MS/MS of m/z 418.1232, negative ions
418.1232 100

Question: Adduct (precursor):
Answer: [M-H]-
Question: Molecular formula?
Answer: C23H21N3O3S
Question: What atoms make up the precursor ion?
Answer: C23H20N3O3S-
Question: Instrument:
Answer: Orbitrap ID-X
Question: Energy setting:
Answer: 20% (normalized)
